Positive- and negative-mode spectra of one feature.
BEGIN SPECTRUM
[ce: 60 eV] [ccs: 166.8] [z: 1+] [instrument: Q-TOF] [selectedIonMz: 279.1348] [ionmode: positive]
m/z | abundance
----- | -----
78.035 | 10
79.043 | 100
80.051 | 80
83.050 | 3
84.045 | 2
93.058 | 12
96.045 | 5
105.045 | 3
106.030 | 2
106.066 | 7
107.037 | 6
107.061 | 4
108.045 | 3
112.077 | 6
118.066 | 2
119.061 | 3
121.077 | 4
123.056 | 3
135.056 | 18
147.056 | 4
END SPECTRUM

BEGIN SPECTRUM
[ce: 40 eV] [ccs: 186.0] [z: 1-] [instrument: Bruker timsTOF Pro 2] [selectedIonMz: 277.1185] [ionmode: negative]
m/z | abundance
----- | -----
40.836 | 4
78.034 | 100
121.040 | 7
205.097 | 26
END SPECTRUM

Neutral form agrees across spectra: 278.1275 from 279.1348 as [M+H]+; 278.1258 from 277.1185 as [M-H]-.
formula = C14H18N2O4
fragments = from the [M-H]- precursor, 205.097 C11H13N2O2-; 121.040 C6H5N2O-; 78.034 C5H4N-
smiles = C1CCOC1CN(CCC(=O)O)C(=O)c1ccncc1
name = 3-{N-[(oxolan-2-yl)methyl]-1-(pyridin-4-yl)formamido}propanoic acid
